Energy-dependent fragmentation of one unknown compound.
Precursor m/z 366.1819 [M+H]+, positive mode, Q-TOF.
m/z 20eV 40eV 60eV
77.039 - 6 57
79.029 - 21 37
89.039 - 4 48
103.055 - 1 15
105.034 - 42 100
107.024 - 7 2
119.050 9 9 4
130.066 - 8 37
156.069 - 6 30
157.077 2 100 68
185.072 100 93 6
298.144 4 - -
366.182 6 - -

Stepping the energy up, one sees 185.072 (C11H9N2O+) lose its lead to 105.034 (C7H5O+).
1. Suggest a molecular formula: C21H23N3O3
2. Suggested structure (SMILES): CCOc1ccc(OCC)c(NC(=O)c2ccc(Cn3cccn3)cc2)c1
3. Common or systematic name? N-(2,5-diethoxyphenyl)-4-[(1H-pyrazol-1-yl)methyl]benzamide
